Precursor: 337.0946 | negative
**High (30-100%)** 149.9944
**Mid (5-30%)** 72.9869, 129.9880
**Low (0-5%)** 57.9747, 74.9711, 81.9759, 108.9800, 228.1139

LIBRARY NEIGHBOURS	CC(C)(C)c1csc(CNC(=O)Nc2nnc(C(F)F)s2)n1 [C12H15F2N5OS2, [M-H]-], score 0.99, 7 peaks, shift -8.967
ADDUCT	[M-H]-
FORMULA	C15H16F2N4OS
PRECURSOR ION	C15H15F2N4OS-
SMILES	O=C(NCC1CCCc2ccccc21)Nc1nnc(C(F)F)s1
INSTRUMENT	Bruker timsTOF Pro 2
COLLISION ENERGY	40 eV
CCS	181.4
